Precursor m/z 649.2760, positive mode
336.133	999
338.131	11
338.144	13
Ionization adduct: [2M+Na]+. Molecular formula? C17H19N3O3. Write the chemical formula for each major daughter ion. 336.133 C17H19N3NaO3+. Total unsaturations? 10. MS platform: Bruker timsTOF Pro 2. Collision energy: 20 eV. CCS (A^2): 245.2.
